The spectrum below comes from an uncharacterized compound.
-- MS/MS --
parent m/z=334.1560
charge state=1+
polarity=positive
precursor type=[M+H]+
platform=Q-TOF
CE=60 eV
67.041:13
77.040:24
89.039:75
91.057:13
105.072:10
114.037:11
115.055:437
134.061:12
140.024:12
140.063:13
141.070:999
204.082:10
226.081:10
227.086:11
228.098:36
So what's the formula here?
C20H19N3O2
Structure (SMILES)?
c1cc2ccccc2cc1CNC(=O)NCc1cccc(C(N)=O)c1
Q: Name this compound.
3-[({[(naphthalen-2-yl)methyl]carbamoyl}amino)methyl]benzamide
